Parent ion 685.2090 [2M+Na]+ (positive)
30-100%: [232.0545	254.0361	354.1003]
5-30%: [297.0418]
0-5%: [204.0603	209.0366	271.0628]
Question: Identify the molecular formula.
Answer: C15H17N5O2S
Question: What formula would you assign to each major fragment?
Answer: 297.0418 C12H10N4NaO2S+; 271.0628 C11H12N4NaOS+; 254.0361 C11H9N3NaOS+
Question: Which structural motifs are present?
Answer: amide, imide, urea, thioether, benzene ring
Question: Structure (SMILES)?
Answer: CC(Sc1nncn1-c1ccccc1)C(=O)NC(=O)NC1CC1
Question: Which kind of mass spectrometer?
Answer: Bruker timsTOF Pro 2
Question: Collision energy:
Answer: stepped 20/40/60 eV
Question: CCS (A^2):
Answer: 259.2
